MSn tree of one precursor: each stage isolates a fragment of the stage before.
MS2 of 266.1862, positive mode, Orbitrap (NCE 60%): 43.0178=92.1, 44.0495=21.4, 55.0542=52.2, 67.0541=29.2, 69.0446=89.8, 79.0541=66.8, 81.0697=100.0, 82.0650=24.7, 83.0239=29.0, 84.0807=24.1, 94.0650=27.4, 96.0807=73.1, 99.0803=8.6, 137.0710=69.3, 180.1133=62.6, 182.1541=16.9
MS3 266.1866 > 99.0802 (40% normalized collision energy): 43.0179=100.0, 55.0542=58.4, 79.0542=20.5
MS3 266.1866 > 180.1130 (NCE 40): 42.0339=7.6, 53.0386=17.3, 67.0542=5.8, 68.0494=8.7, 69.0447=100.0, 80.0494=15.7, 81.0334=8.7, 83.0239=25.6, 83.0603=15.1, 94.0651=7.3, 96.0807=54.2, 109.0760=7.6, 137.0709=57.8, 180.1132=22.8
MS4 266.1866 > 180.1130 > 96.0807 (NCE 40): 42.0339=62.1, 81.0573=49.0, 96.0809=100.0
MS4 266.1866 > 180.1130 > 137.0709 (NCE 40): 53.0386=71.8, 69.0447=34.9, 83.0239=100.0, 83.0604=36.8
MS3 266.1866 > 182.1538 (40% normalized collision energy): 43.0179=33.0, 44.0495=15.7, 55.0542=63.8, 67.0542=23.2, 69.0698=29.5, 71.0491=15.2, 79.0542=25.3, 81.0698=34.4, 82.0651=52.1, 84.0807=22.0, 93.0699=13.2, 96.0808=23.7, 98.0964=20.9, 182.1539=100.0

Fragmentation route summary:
C14H24N3O2+ -(C8H13N3O)-> C6H11O+
C14H24N3O2+ -(C5H10O)-> C9H14N3O+ -(C3H4N2O)-> C6H10N+
C14H24N3O2+ -(C5H10O)-> C9H14N3O+ -(C2H5N)-> C7H9N2O+
C14H24N3O2+ -(C3H4N2O)-> C11H20NO+
1. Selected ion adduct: [M+H]+
2. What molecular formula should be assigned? C14H23N3O2
3. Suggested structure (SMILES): c1(C)noc(C2CCN(CC3CCCCO3)CC2)n1
